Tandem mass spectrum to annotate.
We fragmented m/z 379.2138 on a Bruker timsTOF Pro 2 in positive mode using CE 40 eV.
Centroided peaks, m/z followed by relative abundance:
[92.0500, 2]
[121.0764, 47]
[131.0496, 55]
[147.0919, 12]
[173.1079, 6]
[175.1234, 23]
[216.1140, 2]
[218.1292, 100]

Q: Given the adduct [M+H]+, what is the neutral mass? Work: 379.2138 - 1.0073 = 378.2065 Da.
Neutral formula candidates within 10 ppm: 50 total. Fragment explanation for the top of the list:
C19H27FN4O3 -0.5 ppm, 100%
C22H26N4O2 +2.5 ppm, 100%
C19H30N4O2S -6.4 ppm, 100%
C15H23FN10O +6.6 ppm, 100%
Equal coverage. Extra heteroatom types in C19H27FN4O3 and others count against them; C22H26N4O2 stands (+2.5 ppm, RDBE 12).
Breaking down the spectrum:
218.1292 C12H16N3O+, loss of C10H11NO
175.1234 C11H15N2+, loss of C11H12N2O2
173.1079 C11H13N2+, loss of C11H14N2O2
147.0919 C9H11N2+, loss of C13H16N2O2
131.0496 C9H7O+, loss of C13H20N4O
121.0764 C7H9N2+, loss of C15H18N2O2
Assign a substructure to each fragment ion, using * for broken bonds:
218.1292 *C(=O)NC1CCN(c2ccc(C)cn2)CC1
175.1234 *C1CCN(c2ccc(C)cn2)CC1
173.1079 *C1CCN(c2ccc(C)cn2)CC1
131.0496 *Cc1cc2ccccc2o1
Verdict: Cc1ccc(N2CCC(NC(=O)N(C)Cc3cc4ccccc4o3)CC2)nc1 (formula C22H26N4O2).
